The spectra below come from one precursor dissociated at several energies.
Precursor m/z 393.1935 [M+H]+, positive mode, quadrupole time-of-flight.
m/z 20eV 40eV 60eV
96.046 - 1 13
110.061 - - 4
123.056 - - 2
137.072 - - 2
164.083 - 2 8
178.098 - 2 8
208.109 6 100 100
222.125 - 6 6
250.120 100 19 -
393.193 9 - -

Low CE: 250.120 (C12H16N3O3+) most intense. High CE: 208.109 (C10H14N3O2+) most intense.
FRAGMENTS: 250.120 C12H16N3O3+; 208.109 C10H14N3O2+
FORMULA: C22H24N4O3
SMILES: C1COCCN1c1nc(C)c(CCC(=O)Nc2cccc3ccccc23)c(=O)[nH]1
